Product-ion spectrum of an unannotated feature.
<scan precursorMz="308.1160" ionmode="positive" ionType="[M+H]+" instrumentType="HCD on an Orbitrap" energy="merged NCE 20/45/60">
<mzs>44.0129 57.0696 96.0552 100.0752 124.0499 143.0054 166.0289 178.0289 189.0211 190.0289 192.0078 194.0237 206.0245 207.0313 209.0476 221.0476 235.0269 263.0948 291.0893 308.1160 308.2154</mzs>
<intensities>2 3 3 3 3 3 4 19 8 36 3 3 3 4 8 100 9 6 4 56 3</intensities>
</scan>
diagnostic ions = 57.0696 = butyl cation
formula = C15H18ClN3O2
groups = amide; methoxy; aniline nitrogen; benzene ring; pyridine; aryl chloride
smiles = COc1ccc2ncc(Cl)c(NCC(C)(C)C(N)=O)c2c1
